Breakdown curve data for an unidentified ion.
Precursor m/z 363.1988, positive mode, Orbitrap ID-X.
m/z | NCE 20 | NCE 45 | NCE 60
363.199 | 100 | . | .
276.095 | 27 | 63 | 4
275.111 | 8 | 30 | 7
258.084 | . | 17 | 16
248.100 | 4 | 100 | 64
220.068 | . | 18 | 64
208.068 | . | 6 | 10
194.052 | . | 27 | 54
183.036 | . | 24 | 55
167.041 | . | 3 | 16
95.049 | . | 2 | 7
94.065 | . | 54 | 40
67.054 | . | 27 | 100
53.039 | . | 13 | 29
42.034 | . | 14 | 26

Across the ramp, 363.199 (C19H25F2N4O+) is the base peak at the low end and 67.054 (C5H7+) at the high end.
- Which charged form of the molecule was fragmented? [M+H]+
- Major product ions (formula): 276.095 C14H12F2N3O+, 275.111 C14H13F2N4+, 258.084 C14H10F2N3+, 248.100 C13H12F2N3+, 220.068 C11H8F2N3+, 194.052 C9H6F2N3+, 167.041 C8H5F2N2+, 94.065 C6H8N+
- Composition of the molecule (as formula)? C19H24F2N4O
- Any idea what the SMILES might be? CCCC(C)NC(=O)C1CCCN(c2cnc3cc(F)c(F)cc3n2)C1
